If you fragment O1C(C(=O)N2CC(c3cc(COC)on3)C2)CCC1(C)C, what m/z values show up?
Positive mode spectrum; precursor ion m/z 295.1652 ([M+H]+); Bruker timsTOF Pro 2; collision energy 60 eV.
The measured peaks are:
strong (>30%): 79.055 [C6H7+] 81.070 [C6H9+]
medium (5-30%): 77.039 [C6H5+] 80.050 [C5H6N+] 140.072 [C7H10NO2+]
weak (<5%): 65.039 [C5H5+] 68.049 [C4H6N+] 82.029 [C4H4NO+] 82.067 [C5H8N+] 94.065 [C6H8N+] 95.061 [C5H7N2+] 108.045 [C6H6NO+] 109.077 [C6H9N2+]
Ion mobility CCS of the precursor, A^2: 173.4
